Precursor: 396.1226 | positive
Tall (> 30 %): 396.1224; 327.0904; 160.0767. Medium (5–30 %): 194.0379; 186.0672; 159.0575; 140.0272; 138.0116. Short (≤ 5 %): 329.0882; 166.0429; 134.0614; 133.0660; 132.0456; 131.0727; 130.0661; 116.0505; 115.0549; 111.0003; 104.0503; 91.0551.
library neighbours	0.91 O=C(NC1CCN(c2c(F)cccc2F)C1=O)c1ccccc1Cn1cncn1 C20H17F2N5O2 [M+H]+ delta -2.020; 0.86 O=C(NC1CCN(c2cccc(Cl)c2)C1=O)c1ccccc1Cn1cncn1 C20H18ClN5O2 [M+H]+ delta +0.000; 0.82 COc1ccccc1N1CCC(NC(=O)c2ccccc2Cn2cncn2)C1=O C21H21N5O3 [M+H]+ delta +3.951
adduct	[M+H]+
formula	C20H18ClN5O2
name	N-[1-(4-chlorophenyl)-2-oxopyrrolidin-3-yl]-2-[(1H-1,2,4-triazol-1-yl)methyl]benzamide
smiles	n1cncn1Cc1ccccc1C(=O)NC1CCN(c2ccc(Cl)cc2)C1=O
instrument	Bruker timsTOF Pro 2
collision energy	stepped 20/40/60 eV
ccs	190.5
